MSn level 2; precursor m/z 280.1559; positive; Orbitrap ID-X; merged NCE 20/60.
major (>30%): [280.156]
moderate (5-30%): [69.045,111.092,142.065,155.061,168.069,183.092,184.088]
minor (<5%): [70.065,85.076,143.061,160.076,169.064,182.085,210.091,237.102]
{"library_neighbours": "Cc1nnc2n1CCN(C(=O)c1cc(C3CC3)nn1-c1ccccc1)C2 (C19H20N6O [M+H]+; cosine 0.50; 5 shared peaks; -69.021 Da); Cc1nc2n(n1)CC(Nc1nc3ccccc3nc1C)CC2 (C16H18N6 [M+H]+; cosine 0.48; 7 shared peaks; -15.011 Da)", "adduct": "[M+H]+", "formula": "C16H17N5", "groups": "benzene ring, pyridine, pyrrolidine", "smiles": "n1(C)c(-c2cccc3cccnc23)nnc1N1CCCC1"}
